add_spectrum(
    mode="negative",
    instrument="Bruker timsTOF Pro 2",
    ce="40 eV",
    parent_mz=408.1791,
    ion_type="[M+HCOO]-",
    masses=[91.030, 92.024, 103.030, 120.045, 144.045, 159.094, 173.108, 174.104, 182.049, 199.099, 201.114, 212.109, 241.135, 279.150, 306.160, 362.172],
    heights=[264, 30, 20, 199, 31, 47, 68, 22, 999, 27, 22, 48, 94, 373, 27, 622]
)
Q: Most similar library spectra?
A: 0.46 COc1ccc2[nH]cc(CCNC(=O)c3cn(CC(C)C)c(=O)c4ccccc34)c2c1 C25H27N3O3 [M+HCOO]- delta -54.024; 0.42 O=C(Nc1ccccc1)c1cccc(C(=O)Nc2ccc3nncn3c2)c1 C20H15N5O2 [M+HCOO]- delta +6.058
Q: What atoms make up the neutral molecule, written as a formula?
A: C19H21N7O
Q: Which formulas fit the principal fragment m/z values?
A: 362.172 C19H20N7O-; 241.135 C15H17N2O-; 212.109 C14H14NO-; 182.049 C9H4N5-; 173.108 C11H13N2-; 144.045 C9H6NO-; 120.045 C7H6NO-
Q: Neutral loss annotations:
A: CH2O2 (formic acid from the adduct) to 362.172
Q: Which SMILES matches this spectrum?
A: O=C(NCC12CCCC1CN(c1ccc3nnnn3n1)C2)c1ccccc1
